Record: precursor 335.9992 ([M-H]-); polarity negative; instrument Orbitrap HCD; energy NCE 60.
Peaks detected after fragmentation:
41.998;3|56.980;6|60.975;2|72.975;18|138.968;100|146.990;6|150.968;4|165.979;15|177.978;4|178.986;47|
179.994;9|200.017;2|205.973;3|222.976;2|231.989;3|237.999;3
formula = C14H11NO5S2
smiles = COC(=O)c1sc(-c2cccs2)cc1NC(=O)C=CC(=O)O
